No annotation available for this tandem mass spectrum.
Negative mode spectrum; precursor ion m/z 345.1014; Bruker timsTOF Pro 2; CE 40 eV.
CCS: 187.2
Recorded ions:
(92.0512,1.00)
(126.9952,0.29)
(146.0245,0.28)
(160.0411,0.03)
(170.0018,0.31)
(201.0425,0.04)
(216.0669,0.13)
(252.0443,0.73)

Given [M-H]-, one obtains M = 345.1014 + 1.0073 = 346.1087 Da.
Mass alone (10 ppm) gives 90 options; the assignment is C18H19ClN2O3, error +0.7 ppm, RDBE 10.
Major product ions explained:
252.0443 C12H11ClNO3-, loss of C6H7N
170.0018 C7H5ClNO2-, loss of C11H13NO
146.0245 C8H4NO2-, loss of C10H14ClNO
126.9952 C6H4ClO-, loss of C12H14N2O2
92.0512 C6H6N-, loss of C12H12ClNO3
Annotation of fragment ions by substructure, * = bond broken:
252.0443 *C1(O)CCN(C(=O)c2cc(O)ccc2Cl)CC1
170.0018 *N(*)C(=O)c1cc(O)ccc1Cl
126.9952 *c1cc(O)ccc1Cl
92.0512 *Cc1ccncc1
Match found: C18H19ClN2O3 / O=C(c1cc(O)ccc1Cl)N1CCC(O)(Cc2ccncc2)CC1
